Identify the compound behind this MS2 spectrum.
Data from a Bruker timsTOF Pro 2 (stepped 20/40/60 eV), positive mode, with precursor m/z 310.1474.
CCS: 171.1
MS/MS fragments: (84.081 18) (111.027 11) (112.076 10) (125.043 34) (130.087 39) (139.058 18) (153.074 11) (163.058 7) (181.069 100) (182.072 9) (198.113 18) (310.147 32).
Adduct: [M+H]+
Formula: C16H23NO3S
Smiles: Cc1cc(CCCC(=O)N2CCC(C)(C(=O)O)C2)c(C)s1
